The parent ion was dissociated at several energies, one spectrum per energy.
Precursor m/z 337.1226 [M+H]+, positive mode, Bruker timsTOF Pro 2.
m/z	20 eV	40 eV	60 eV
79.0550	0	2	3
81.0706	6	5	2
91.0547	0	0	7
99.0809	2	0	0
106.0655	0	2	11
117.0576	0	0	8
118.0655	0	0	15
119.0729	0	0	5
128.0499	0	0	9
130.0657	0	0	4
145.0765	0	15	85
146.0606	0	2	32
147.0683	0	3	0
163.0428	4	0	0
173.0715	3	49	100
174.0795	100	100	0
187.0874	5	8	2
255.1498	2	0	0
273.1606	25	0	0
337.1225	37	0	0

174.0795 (C10H10N2O+) dominates at low energy and 173.0715 (C10H9N2O+) at high energy.
{"formula": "C16H20N2O4S", "smiles": "Cc1ccc(NS(=O)(=O)CC2CCCCO2)cc1-c1ncco1"}
